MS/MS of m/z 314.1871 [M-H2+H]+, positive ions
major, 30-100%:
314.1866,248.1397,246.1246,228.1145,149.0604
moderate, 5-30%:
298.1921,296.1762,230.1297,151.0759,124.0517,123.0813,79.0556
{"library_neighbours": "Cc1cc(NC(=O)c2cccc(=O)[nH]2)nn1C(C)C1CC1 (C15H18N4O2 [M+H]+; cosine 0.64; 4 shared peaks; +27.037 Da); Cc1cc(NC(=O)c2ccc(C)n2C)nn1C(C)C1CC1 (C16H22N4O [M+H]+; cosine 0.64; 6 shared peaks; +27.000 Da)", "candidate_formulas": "C13H28F3N3S (-0.4 ppm), C18H25N3O2 (+2.5 ppm), C13H26ClN7 (+5.2 ppm); 18 CHNOPSFCl formulas within 10 ppm", "formula": "C18H25N3O2", "precursor_ion": "C18H24N3O2+", "fragments": "298.1921 C18H24N3O+, 248.1397 C13H18N3O2+, 246.1246 C13H16N3O2+, 228.1145 C13H14N3O+, 149.0604 C9H9O2+", "groups": "amide, furan, pyrazole", "smiles": "Cc1oc(C(C)C)cc1C(=O)Nc1cc(C)n(C(C)C2CC2)n1", "name": "N-[1-(1-cyclopropylethyl)-5-methyl-1H-pyrazol-3-yl]-2-methyl-5-(propan-2-yl)furan-3-carboxamide", "instrument": "Bruker timsTOF Pro 2", "collision_energy": "20/40/60 eV combined", "ccs": "183.2"}
